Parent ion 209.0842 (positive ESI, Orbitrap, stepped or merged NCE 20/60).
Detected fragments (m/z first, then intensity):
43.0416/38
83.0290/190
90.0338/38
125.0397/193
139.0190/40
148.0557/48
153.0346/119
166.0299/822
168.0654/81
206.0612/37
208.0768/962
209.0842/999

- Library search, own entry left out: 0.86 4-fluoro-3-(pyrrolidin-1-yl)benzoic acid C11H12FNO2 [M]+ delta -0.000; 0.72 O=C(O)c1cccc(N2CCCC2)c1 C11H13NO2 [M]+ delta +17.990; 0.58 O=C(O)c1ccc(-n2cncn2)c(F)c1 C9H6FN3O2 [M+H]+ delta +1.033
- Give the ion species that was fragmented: [M]+
- What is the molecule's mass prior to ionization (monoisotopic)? 209.0852
- Top-ranked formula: C11H12FNO2
- What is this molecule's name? 3-fluoro-4-pyrrolidinobenzoic acid
- Compound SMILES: O=C(O)c1ccc(N2CCCC2)c(F)c1
